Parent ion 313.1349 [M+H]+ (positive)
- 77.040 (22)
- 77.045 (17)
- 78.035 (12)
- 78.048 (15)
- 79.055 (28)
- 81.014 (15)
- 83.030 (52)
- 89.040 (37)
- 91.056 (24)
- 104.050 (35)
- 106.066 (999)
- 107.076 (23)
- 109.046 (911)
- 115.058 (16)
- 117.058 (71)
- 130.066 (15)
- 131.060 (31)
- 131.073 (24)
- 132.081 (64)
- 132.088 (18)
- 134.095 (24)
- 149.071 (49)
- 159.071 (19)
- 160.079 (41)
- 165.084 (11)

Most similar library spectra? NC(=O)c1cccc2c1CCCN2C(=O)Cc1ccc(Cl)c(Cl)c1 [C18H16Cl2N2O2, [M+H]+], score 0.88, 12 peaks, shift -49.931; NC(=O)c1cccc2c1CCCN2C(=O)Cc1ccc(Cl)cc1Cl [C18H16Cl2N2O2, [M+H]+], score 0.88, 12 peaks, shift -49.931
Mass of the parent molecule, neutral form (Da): 312.1274
Candidate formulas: C18H17FN2O2 (+0.7 ppm), C10H18F6N2O2 (+1.2 ppm), C12H23Cl2FN4 (-2.4 ppm), C15H21ClF4 (+2.7 ppm); 40 CHNOPSFCl formulas within 10 ppm
Give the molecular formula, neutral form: C18H17FN2O2
Which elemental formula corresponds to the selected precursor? C18H18FN2O2+
Which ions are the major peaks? 149.071 C8H9N2O+; 132.081 C9H10N+; 131.060 C8H7N2+; 109.046 C7H6F+
Proposed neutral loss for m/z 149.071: C10H9FO
Common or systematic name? 1-[2-(2-fluorophenyl)acetyl]-1,2,3,4-tetrahydroquinoline-5-carboxamide
Annotation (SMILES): NC(=O)c1cccc2c1CCCN2C(=O)Cc1ccccc1F
MS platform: Bruker timsTOF Pro 2
CE: 60 eV
Collision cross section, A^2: 240.3
